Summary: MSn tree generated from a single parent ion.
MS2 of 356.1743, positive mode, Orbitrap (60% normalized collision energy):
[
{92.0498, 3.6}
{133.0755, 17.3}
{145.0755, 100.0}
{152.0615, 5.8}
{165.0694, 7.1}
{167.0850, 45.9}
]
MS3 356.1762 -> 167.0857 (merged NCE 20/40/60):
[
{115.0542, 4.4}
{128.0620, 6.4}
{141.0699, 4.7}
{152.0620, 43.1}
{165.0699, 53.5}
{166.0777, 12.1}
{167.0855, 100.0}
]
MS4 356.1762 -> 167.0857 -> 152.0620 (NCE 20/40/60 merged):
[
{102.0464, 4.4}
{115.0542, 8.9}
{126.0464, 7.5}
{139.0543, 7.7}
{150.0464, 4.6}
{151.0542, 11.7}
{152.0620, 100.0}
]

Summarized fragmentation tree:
C23H22N3O+ -(C10H11N3O)-> C13H11+ -(CH3)-> C12H8+
{"adduct": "[M+H]+", "formula": "C23H21N3O", "smiles": "c1ccc2[nH]c(CCNC(=O)C(c3ccccc3)c3ccccc3)nc2c1"}
